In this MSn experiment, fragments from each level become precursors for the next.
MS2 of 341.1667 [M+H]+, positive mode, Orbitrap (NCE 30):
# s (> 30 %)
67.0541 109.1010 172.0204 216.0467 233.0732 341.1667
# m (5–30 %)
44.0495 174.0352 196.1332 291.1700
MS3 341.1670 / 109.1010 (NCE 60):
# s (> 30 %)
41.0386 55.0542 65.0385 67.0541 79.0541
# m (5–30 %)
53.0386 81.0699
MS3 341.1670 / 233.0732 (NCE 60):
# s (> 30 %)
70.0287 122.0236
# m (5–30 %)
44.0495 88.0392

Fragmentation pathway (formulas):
C17H23F2N2O3+, minus C9H10F2N2O3 gives C8H13+
C17H23F2N2O3+, minus C8H12 gives C9H11F2N2O3+
Formula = C17H22F2N2O3
Smiles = O=C(c1ccc(OC(F)F)nc1)N1CCOC2(CCCCCC2)C1
